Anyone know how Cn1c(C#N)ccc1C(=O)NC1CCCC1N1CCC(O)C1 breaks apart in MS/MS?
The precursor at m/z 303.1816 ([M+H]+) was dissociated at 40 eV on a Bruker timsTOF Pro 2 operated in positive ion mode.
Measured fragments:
strong (>30%): 133.040
medium (5-30%): 67.054 107.061 150.067 216.114
weak (<5%): 88.075 154.123
